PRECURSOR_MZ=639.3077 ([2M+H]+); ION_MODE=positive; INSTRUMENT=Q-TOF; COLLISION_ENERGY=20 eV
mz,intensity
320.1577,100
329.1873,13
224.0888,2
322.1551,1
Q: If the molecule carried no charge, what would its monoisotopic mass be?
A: 319.1496
Q: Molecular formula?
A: C17H19F2N3O
